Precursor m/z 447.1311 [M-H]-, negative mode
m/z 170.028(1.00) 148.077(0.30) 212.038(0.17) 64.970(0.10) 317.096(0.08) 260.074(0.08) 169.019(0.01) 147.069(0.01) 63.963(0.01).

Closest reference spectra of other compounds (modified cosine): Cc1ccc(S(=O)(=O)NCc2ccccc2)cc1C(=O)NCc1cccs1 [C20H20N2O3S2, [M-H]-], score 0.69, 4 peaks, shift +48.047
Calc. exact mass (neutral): 448.1381
Which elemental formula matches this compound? C21H22F2N4O3S
Inferred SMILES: Cc1ccc(S(=O)(=O)NCc2ccccc2)cc1C(=O)N(C)Cc1nccn1C(F)F
Exam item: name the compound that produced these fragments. 5-(benzylsulfamoyl)-N-{[1-(difluoromethyl)-1H-imidazol-2-yl]methyl}-N,2-dimethylbenzamide
Which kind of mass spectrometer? Bruker timsTOF Pro 2
Which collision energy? 60 eV
CCS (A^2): 197.5
